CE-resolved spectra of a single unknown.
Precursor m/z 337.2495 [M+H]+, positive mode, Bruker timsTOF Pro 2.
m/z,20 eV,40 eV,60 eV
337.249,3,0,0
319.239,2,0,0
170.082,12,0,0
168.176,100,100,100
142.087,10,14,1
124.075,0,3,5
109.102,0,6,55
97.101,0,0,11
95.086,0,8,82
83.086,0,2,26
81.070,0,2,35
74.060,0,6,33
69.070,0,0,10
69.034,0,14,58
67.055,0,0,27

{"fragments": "170.082 C8H12NO3+, 168.176 C11H22N+, 142.087 C7H12NO2+, 109.102 C8H13+, 97.101 C7H13+, 95.086 C7H11+, 83.086 C6H11+, 81.070 C6H9+", "formula": "C19H32N2O3", "smiles": "CC(O)C(NC(=O)C1CC1)C(=O)N1CCCC2(CCCCCC2)C1"}
